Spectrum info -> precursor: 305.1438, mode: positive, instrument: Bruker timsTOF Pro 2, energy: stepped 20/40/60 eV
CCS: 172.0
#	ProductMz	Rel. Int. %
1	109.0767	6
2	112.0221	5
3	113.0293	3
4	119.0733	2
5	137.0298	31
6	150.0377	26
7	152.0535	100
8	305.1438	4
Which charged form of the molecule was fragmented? [M+H]+. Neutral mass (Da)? 304.1358. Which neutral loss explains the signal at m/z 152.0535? C7H11N3O. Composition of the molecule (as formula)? C15H20N4OS. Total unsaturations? 8. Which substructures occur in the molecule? amide, pyrazole, thiazole. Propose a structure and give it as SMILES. Cc1csc(C(NC(=O)Cc2cnn(C)c2C)C2CC2)n1.
